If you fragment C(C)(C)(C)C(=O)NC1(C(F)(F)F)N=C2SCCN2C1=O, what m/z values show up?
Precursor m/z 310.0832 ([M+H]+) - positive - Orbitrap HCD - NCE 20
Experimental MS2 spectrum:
**intense [30-100%]** 57.0695 310.0832
**moderate [5-30%]** 129.0112 183.0195 226.0255
**faint [0-5%]** 143.0055 156.9846 266.0929
